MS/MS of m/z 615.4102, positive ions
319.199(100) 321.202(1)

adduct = [2M+Na]+
formula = C16H28N2O3
fragments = 319.199 C16H28N2NaO3+
instrument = Bruker timsTOF Pro 2
collision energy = 60 eV
ccs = 247.5
